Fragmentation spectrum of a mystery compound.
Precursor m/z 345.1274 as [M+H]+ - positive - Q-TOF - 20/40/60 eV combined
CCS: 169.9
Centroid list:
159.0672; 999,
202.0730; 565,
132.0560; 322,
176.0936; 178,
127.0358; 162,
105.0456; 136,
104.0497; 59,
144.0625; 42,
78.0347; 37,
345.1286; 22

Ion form [M+H]+; neutral M computed as 345.1274 - 1.0073 = 344.1201.
Taking C16H14F2N6O from the 81 candidates at 10 ppm (+1.2 ppm error, RDBE 12).
Breaking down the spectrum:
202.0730 C9H8N5O+, loss of C7H7F2N
176.0936 C8H10N5+, loss of C8H5F2NO
132.0560 C7H6N3+, loss of C9H9F2N3O
127.0358 C7H5F2+, loss of C9H10N6O
104.0497 C7H6N+, loss of C9H9F2N5O
Substructures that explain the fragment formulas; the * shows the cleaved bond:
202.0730 *C(=O)NCc1cccnc1-n1cncn1
176.0936 *NCc1cccnc1-n1cncn1
127.0358 *Cc1cc(F)ccc1F
The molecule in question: 3-[(2,5-difluorophenyl)methyl]-1-{[2-(1H-1,2,4-triazol-1-yl)pyridin-3-yl]methyl}urea (C16H14F2N6O), SMILES O=C(NCc1cc(F)ccc1F)NCc1cccnc1-n1cncn1.
